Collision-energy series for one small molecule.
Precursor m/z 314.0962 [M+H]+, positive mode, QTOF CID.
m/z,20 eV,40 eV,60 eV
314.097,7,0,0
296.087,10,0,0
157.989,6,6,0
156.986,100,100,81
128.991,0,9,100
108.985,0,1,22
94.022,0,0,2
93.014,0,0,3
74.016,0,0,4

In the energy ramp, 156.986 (C7H3ClFO+) starts as the base peak and 128.991 (C6H3ClF+) ends as it.
{"fragments": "296.087 C15H16ClFNO2+; 156.986 C7H3ClFO+; 128.991 C6H3ClF+", "formula": "C15H17ClFNO3", "smiles": "c1(C(=O)N2CCCCC2CCC(=O)O)ccc(Cl)cc1F"}
